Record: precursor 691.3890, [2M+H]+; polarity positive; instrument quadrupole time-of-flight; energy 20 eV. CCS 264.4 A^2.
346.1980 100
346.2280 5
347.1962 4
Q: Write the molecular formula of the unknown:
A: C16H23N7O2
Q: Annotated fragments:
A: 346.1980 C16H24N7O2+
